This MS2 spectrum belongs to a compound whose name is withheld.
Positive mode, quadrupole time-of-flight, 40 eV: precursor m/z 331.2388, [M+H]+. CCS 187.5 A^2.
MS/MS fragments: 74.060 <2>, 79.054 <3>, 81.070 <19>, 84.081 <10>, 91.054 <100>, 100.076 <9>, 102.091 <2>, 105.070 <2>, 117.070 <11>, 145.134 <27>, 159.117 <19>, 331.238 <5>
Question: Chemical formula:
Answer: C20H30N2O2
Question: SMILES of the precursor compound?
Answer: c1cccc(C2CCC(C(=O)N3CCOC(CN(C)C)C3)CC2)c1
